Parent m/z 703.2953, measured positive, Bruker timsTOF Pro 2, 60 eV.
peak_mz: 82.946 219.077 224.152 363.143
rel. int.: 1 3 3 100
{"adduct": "[2M+Na]+", "formula": "C18H20N4O3", "precursor_ion": "C36H40N8NaO6+", "smiles": "Cc1c(C(=O)N2CCC(O)(Cn3ccnn3)C2)oc2c(C)cccc12", "name": "1-(3,7-dimethyl-1-benzofuran-2-carbonyl)-3-[(1H-1,2,3-triazol-1-yl)methyl]pyrrolidin-3-ol"}
